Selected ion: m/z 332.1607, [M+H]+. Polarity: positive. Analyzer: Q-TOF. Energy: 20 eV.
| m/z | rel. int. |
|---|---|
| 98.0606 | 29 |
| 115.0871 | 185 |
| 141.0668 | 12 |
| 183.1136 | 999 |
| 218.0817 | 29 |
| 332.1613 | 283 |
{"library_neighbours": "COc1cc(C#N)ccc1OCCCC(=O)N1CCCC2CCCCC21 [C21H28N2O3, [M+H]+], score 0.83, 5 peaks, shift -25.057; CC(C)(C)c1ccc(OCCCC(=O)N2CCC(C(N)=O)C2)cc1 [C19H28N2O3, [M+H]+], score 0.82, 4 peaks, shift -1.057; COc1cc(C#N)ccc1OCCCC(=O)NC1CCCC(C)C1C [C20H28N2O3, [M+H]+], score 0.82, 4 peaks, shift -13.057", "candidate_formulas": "C17H21N3O4 (+0.7 ppm), C13H27ClFNO5 (-8.3 ppm), C14H25N3O4S (-9.5 ppm); 44 CHNOPSFCl formulas within 10 ppm", "formula": "C17H21N3O4", "smiles": "C1(C(N)=O)CCN(C(=O)CCCOc2ccc(C#N)cc2OC)C1"}
